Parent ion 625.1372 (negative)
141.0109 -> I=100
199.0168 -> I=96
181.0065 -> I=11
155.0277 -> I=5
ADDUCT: [2M-H]-
NEUTRAL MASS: 313.0717
FORMULA: C14H16ClNO5
PRECURSOR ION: C28H31Cl2N2O10-
FRAGMENTS: 181.0065 C9H6ClO2-, 155.0277 C8H8ClO-, 141.0109 C7H6ClO-
SMILES: Cc1cc(OCC(=O)N2CCOCC2C(=O)O)ccc1Cl
INSTRUMENT: Bruker timsTOF Pro 2
COLLISION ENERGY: 60 eV
CCS: 237.3
